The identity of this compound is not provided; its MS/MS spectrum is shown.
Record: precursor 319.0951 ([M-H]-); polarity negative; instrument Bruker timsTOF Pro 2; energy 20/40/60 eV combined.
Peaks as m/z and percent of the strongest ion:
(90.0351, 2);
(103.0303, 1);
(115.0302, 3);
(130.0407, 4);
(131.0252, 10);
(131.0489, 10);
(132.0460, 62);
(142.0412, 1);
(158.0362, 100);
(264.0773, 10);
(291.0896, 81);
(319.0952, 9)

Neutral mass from [M-H]-: 319.0951 + 1.0073 = 320.1024 Da.
formula_candidates=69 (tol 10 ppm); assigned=C16H12N6O2; error=+0.6 ppm; rdbe=14
Interpreting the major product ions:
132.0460 C8H6NO-, loss of C8H5N5O
131.0252 C7H3N2O-, loss of C9H8N4O
130.0407 C7H4N3-, loss of C9H7N3O2
115.0302 C7H3N2-, loss of C9H8N4O2
The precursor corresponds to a C16H12N6O2 species with structure Cc1ccc2oc(C(=O)Nc3ccc(-n4cnnn4)cc3)cc2n1.
